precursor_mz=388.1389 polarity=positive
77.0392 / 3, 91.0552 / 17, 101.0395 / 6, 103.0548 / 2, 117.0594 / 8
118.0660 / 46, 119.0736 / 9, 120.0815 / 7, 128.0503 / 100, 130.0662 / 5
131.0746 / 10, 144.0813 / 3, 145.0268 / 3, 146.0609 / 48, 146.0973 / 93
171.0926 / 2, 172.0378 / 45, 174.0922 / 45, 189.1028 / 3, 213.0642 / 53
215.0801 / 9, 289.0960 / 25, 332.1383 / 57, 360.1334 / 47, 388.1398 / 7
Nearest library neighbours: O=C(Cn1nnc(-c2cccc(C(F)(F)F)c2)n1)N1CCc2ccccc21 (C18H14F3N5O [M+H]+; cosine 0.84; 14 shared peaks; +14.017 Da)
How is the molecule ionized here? [M+H]+
Formula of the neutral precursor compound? C19H16F3N5O
In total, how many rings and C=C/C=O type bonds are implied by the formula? 13
Compound: 1-(2,3-dihydro-1H-indol-1-yl)-2-{5-[3-(trifluoromethyl)phenyl]-2H-1,2,3,4-tetrazol-2-yl}propan-1-one
Which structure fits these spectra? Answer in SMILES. CC(C(=O)N1CCc2ccccc21)n1nnc(-c2cccc(C(F)(F)F)c2)n1
Which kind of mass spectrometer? Bruker timsTOF Pro 2
Energy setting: 20/40/60 eV combined
Collision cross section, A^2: 194.5
